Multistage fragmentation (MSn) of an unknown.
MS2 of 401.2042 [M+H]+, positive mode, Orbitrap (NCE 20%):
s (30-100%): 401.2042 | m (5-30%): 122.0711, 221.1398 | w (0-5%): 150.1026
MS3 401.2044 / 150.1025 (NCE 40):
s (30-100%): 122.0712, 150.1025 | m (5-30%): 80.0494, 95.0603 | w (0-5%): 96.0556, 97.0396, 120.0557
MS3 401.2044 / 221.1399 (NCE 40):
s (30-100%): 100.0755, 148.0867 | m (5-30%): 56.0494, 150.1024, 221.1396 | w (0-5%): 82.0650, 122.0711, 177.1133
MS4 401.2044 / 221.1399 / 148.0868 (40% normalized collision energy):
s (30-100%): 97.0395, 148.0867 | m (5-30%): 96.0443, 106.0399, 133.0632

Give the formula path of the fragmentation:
C18H25N8O3+, minus C10H13N5O3 gives C8H12N3+
C18H25N8O3+, minus C7H8N4O2 gives C11H17N4O+, minus C3H7NO gives C8H10N3+
{"formula": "C18H24N8O3", "smiles": "Cn1c(=O)c2c(ncn2CC(O)CN2CCN(c3ncccn3)CC2)n(C)c1=O", "name": "7-{2-hydroxy-3-[4-(2-pyrimidinyl)-1-piperazinyl]propyl}-1,3-dimethyl-3,7-dihydro-1H-purine-2,6-dione"}
